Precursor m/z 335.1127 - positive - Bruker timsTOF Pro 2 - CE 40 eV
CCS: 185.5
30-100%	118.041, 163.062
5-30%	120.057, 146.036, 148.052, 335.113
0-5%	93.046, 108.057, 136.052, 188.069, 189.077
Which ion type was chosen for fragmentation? [M+H]+. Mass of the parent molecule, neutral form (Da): 334.1041. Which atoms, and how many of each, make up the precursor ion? C16H14F3N4O+. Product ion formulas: 188.069 C9H9F3N+; 163.062 C7H7N4O+; 148.052 C7H6N3O+; 146.036 C7H4N3O+. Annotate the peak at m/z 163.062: C7H7N4O+. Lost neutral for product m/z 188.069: C7H5N3O. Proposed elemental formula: C16H13F3N4O. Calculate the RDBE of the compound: 11. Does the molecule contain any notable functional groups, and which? amide, benzene ring, pyridine, trifluoromethyl. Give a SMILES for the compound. CC(NC(=O)c1ccc2nncn2c1)c1ccc(C(F)(F)F)cc1.
